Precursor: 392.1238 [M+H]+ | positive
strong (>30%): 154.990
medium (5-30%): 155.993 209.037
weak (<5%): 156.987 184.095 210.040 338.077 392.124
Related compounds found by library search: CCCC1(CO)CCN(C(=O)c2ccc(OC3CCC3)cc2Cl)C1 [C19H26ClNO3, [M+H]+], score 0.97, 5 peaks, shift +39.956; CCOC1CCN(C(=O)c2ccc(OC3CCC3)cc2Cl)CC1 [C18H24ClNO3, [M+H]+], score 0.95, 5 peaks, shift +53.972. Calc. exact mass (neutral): 391.1162. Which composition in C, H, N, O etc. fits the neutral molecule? C18H21ClF3NO3. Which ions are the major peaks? 209.037 C11H10ClO2+, 184.095 C7H13F3NO+, 154.990 C7H4ClO2+. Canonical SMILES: O=C(c1ccc(OC2CCC2)cc1Cl)N1CCCC(O)(C(F)(F)F)CC1. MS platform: Bruker timsTOF Pro 2. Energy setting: 40 eV. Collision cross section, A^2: 188.8.
